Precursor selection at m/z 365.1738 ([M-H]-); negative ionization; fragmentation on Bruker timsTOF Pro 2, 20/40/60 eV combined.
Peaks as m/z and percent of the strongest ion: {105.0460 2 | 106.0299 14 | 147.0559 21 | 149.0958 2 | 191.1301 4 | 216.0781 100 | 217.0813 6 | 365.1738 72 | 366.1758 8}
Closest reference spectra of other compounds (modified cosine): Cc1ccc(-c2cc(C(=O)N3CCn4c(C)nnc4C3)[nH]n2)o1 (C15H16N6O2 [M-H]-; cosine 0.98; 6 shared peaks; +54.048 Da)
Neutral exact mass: 366.1804
Suggest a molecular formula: C19H22N6O2
For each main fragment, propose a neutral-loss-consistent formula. 216.0781 C11H10N3O2-; 191.1301 C10H15N4-; 147.0559 C8H7N2O-
Putative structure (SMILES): Cc1ccc(-c2cc(C(=O)N3CCn4c(nnc4C4CCCC4)C3)[nH]n2)o1
